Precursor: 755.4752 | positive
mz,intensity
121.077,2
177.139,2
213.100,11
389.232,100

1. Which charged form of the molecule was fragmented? [2M+Na]+
2. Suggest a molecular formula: C22H30N4O
3. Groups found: amide; aniline nitrogen; benzene ring; pyrazole
4. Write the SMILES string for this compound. CC(C)(C)n1ncc2c1CCCC2NC(=O)CN1CCCc2ccccc21
5. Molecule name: N-(1-tert-butyl-4,5,6,7-tetrahydro-1H-indazol-4-yl)-2-(1,2,3,4-tetrahydroquinolin-1-yl)acetamide
6. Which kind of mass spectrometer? Bruker timsTOF Pro 2
7. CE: stepped 20/40/60 eV
8. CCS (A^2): 276.2
